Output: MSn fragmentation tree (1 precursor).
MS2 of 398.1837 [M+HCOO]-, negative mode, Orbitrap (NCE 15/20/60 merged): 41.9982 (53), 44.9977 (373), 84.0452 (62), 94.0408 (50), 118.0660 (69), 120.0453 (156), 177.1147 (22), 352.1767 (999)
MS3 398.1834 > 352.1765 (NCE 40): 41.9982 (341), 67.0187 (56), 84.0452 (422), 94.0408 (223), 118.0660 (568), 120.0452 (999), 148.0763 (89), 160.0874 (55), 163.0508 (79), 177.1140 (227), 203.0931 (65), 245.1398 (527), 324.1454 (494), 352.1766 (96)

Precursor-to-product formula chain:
C20H24N5O4- -(CH2O2)-> C19H22N5O2-
{"formula": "C19H23N5O2", "smiles": "O=C(NC1CCCN(c2cccnn2)C1)C1CCOC1c1cccnc1"}
